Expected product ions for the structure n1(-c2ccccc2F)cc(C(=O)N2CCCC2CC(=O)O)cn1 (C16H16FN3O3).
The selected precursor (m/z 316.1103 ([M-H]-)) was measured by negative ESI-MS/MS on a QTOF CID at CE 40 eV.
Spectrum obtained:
95.030 8
110.041 58
114.034 8
134.041 98
141.046 100
156.034 4
161.052 67
245.110 19
272.122 3
CCS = 174.7
